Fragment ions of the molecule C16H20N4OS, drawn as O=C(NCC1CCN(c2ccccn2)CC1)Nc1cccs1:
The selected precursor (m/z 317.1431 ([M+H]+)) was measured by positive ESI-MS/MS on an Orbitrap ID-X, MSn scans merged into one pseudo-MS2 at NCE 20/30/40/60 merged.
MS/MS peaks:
- BIG PEAKS [30-100%]: 218.1288 [C12H16N3O+],317.1430 [C16H21N4OS+]
- MID-SIZE PEAKS [5-30%]: 67.0416 [C4H5N+],96.0442 [C5H6NO+],100.0214 [C4H6NS+],107.0602 [C6H7N2+],121.0759 [C7H9N2+],175.1229 [C11H15N2+],192.1495 [C11H18N3+],216.1133 [C12H14N3O+]
- SMALL PEAKS [0-5%]: 51.0229 [C4H3+],78.0337 [C5H4N+],79.0541 [C6H7+],81.0697 [C6H9+],95.0602 [C5H7N2+],126.0007 [C5H4NOS+],147.0915 [C9H11N2+],173.1073 [C11H13N2+]
